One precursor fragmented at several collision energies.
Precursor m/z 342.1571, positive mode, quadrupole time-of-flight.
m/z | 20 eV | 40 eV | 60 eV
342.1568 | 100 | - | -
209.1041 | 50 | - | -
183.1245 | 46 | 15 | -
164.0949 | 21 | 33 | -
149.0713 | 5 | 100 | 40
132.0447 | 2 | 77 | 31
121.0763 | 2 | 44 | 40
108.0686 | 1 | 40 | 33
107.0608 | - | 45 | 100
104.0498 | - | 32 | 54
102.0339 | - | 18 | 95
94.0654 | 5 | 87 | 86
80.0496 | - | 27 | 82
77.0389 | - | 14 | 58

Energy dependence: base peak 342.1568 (C17H20N5O3+) at low CE -> 107.0608 (C6H7N2+) at high CE.
- Which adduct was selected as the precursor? [M+H]+
- What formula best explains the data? C17H19N5O3
- Structure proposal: COC1CN(C(=O)COc2ccccc2C#N)CC1c1cn(C)nn1
